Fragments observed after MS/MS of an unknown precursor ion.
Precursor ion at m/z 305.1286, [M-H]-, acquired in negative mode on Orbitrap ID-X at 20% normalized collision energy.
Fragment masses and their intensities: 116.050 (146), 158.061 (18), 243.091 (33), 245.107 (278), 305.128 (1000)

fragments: 245.107 C17H13N2-, 243.091 C17H11N2-, 116.050 C8H6N-
formula: C19H18N2O2
rdbe: 12
groups: alcohol, benzene ring, indole
smiles: OCC(O)C(c1c[nH]c2ccccc12)c1c[nH]c2ccccc12
name: Fusarindole B
